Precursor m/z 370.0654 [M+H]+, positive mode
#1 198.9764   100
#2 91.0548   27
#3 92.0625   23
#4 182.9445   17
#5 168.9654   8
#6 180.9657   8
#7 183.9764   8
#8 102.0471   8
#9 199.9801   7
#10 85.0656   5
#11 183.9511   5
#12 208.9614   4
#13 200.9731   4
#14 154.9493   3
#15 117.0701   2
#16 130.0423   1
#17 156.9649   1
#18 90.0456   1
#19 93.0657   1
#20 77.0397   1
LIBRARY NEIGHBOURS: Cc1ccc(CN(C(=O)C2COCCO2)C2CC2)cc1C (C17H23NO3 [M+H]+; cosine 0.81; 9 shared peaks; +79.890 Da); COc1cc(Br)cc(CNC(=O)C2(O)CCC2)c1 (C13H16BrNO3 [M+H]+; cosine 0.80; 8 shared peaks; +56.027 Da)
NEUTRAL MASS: 369.0576
FORMULA: C16H20BrNO4
FRAGMENTS: 198.9764 C8H8BrO+, 168.9654 C7H6Br+, 91.0548 C7H7+
SMILES: COC(=O)CC(NC(=O)C1CCOCC1)c1ccc(Br)cc1
INSTRUMENT: Bruker timsTOF Pro 2
COLLISION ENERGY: 60 eV
CCS: 178.8
